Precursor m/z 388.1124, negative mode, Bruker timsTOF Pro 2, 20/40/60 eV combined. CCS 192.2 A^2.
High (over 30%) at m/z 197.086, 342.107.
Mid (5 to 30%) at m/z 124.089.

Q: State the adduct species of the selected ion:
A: [M+HCOO]-
Q: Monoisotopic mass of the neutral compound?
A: 343.1137
Q: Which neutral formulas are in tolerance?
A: C13H21N5O2S2 (+1.5 ppm), C18H15F2N3O2 (+2.8 ppm), C9H19ClFN7O4 (-8.5 ppm); 71 CHNOPSFCl formulas within 10 ppm
Q: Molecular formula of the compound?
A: C13H21N5O2S2
Q: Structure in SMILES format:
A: Cc1nsc(N2CCCN(C(=O)NC3CCS(=O)C3)CC2)n1
